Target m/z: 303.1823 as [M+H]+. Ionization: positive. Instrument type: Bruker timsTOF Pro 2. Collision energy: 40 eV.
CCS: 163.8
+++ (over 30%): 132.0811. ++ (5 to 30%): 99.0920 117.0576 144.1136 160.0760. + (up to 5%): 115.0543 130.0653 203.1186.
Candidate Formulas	C16H22N4O2 (+2.5 ppm), C10H24F2N4O4 (-5.1 ppm), C11H22F4N4O (+6.8 ppm), C9H19FN10O (+7.6 ppm), C13H26N4O2S (-8.7 ppm); 16 CHNOPSFCl formulas within 10 ppm
Formula	C16H22N4O2
Smiles	NC(=O)CN1CCN(C(=O)C2CCCc3cccnc32)CC1
